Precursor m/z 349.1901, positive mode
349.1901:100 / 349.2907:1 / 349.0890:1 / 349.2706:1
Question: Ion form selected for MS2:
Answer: [M+H]+
Question: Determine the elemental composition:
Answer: C17H25ClN6
Question: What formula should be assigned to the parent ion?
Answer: C17H26ClN6+
Question: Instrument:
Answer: Orbitrap ID-X
Question: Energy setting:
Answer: 20% (normalized)
